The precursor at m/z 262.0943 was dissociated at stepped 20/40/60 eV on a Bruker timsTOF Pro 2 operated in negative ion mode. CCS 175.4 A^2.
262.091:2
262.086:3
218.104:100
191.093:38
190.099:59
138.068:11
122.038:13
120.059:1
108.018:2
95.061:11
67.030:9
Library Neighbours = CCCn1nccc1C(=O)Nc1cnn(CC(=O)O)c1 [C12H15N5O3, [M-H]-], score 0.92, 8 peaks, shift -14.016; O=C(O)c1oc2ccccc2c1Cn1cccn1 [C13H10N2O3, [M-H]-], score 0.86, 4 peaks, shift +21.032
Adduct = [M-H]-
Neutral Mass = 263.1018
Formula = C11H13N5O3
Neutral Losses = CO2 (carbon dioxide) to 218.104
Smiles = CCn1nccc1C(=O)Nc1cnn(CC(=O)O)c1
